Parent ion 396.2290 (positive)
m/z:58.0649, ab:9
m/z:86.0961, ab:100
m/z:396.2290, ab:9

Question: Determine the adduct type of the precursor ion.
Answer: [M+H]+
Question: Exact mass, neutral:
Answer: 395.2209
Question: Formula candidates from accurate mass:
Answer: C20H36ClF2NS (-2.0 ppm), C23H29N3O3 (+2.1 ppm), C13H27F2N9O3 (+3.1 ppm), C17H31F2N3O5 (-3.7 ppm), C21H26FN7 (-4.2 ppm); 29 CHNOPSFCl formulas within 5 ppm
Question: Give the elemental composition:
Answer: C23H29N3O3
Question: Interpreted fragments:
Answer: 86.0961 C5H12N+; 58.0649 C3H8N+
Question: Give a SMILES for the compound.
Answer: CCOC(=O)Nc1ccc2c(c1)N(C(=O)CN(CC)CC)c1ccccc1CC2
Question: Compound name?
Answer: CINPA1
Question: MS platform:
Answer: Orbitrap ID-X
Question: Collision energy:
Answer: NCE 20/30/60 merged
